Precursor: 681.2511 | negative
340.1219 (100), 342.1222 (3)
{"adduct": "[2M-H]-", "formula": "C16H23NO5S", "instrument": "Bruker timsTOF Pro 2", "collision_energy": "20 eV", "ccs": "258.6"}
